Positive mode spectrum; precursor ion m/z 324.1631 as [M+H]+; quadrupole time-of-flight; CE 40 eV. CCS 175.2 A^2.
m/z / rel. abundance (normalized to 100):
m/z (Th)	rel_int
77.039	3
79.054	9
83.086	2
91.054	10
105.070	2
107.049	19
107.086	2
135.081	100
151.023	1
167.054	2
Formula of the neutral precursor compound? C17H25NO3S
Candidate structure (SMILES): CCOc1cccc(CNC(=O)CS(=O)C2CCCCC2)c1
